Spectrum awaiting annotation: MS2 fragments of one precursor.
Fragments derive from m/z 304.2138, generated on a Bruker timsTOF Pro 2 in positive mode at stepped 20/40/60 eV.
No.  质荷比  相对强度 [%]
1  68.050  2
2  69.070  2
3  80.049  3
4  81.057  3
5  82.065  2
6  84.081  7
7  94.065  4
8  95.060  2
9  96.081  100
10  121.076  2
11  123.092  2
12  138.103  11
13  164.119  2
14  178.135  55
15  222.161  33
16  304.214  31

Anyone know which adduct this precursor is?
[M+H]+
Assigned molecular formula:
C16H25N5O
Top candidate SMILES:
Cc1cnn(CC2CCCN2Cc2noc(C(C)(C)C)n2)c1
